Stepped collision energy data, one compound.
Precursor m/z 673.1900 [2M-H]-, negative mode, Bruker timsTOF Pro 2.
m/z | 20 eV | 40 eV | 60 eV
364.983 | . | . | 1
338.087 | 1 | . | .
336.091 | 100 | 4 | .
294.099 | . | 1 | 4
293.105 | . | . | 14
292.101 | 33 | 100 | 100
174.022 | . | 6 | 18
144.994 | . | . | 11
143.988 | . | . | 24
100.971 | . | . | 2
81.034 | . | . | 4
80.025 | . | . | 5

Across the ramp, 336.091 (C16H18NO5S-) is the base peak at the low end and 292.101 (C15H18NO3S-) at the high end.
- Give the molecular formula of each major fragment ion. 336.091 C16H18NO5S-, 292.101 C15H18NO3S-, 174.022 C6H8NO3S-, 143.988 C5H4O3S-
- Formula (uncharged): C16H19NO5S
- Proposed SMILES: Cc1ccccc1C(C)N(C)S(=O)(=O)c1cc(C(=O)O)oc1C
- Identity: 5-methyl-4-{methyl[(1R)-1-(2-methylphenyl)ethyl]sulfamoyl}furan-2-carboxylic acid
